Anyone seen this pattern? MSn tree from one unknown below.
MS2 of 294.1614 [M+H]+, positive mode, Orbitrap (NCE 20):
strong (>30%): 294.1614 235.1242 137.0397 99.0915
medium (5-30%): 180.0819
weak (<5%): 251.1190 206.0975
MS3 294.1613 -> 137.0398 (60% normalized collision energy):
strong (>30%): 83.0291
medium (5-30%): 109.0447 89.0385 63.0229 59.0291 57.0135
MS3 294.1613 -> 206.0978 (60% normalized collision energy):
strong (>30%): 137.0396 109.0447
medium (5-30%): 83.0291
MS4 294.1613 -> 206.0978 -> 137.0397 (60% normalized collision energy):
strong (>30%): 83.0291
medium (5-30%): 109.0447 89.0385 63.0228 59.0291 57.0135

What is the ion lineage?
C15H21FN3O2+ -(C7H15N3O)-> C8H6FO+
C15H21FN3O2+ -(C3H8N2O)-> C12H13FNO+ -(C4H7N)-> C8H6FO+
- Formula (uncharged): C15H20FN3O2
- Give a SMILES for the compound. CNC(=O)CN1CCN(C(=O)c2cc(C)ccc2F)CC1
